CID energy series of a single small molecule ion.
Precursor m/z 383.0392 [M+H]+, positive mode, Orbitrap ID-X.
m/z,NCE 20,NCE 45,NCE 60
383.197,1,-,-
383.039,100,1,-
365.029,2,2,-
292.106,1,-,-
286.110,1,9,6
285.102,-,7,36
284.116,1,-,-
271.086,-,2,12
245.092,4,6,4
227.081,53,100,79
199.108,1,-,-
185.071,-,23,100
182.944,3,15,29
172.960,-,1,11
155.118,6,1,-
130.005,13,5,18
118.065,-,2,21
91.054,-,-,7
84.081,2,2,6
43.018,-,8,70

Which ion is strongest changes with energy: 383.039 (C19H16BrN2O2+) at the low end, 185.071 (C11H9N2O+) at the high end.
Q: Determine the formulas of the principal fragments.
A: 285.102 C19H13N2O+, 271.086 C18H11N2O+, 227.081 C13H11N2O2+, 185.071 C11H9N2O+, 182.944 C7H4BrO+, 43.018 C2H3O+
Q: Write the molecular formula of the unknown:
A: C19H15BrN2O2
Q: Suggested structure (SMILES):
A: c1(C(=O)c2cccc(Br)c2)cn(-c2cccc(C)c2)nc1C(C)=O
